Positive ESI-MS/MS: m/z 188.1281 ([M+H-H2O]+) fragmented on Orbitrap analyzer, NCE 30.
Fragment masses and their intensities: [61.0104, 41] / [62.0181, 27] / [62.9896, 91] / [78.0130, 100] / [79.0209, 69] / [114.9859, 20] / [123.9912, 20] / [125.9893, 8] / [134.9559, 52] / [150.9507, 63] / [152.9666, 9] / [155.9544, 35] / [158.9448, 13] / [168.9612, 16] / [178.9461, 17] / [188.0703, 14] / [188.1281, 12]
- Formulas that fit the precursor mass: C9H19NO4 (-0.1 ppm)
- Determine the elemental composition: C9H19NO4
